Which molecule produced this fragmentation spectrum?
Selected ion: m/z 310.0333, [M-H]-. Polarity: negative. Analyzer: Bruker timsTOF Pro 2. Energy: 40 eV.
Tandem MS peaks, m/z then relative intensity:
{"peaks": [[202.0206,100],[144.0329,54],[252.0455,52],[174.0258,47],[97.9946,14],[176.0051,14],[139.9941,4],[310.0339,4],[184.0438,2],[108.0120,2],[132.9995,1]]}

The [M-H]- assignment implies a neutral mass of 310.0333 + 1.0073 = 311.0406 Da.
70 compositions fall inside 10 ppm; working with C12H13N3O3S2 (+2.4 ppm; RDBE 8).
The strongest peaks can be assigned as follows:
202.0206 C10H6N2OS-, loss of C2H6NO2S
176.0051 C8H4N2OS-, loss of C4H8NO2S
97.9946 C3H2N2S-, loss of C9H10NO3S
Fragmentation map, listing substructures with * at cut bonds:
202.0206 *c1ccc(C(=O)Nc2nccs2)cc1
97.9946 *Nc1nccs1
Solution: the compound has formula C12H13N3O3S2 and SMILES CN(C)S(=O)(=O)c1ccc(C(=O)Nc2nccs2)cc1.
